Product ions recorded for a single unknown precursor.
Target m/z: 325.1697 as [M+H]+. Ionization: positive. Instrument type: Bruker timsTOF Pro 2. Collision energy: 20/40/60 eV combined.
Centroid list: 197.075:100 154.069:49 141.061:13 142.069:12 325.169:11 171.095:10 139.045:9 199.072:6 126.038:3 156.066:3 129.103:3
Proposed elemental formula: C15H24N4O2S
Report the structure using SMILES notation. s1c(CCNC(=O)NC2CCC(=O)N(C)C2)nc(CC)c1C
